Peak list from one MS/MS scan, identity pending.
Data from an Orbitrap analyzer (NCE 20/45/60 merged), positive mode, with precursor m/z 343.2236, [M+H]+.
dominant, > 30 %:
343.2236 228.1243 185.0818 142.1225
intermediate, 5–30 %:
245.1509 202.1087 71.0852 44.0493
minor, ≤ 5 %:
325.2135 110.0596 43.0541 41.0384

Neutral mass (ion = [M+H]+): 343.2236 - 1.0073 = 342.2163 Da.
Note: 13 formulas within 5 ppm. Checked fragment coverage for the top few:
C10H30N8O3S +0.5 ppm, 90%
C14H31FN2O6 -0.9 ppm, 62%
C18H26N6O -1.4 ppm, 100%
The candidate C18H26N6O wins on explained fragment intensity; error -1.4 ppm, RDBE 9.
Candidate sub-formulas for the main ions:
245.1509 C12H17N6+, loss of C6H10O
228.1243 C12H14N5+, loss of C6H13NO
202.1087 C10H12N5+, loss of C8H15NO
185.0818 C10H9N4+, loss of C8H18N2O
142.1225 C8H16NO+, loss of C10H11N5
71.0852 C5H11+, loss of C13H16N6O
44.0493 C2H6N+, loss of C16H21N5O
Assign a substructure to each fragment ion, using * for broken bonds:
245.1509 *NCCNc1ccc(Nc2cccc(C)n2)nn1
228.1243 *CCNc1ccc(Nc2cccc(C)n2)nn1
202.1087 *Nc1ccc(Nc2cccc(C)n2)nn1
185.0818 *c1ccc(Nc2cccc(C)n2)nn1
Structure: CCC(CC)C(=O)NCCNc1ccc(Nc2cccc(C)n2)nn1 (C18H26N6O).
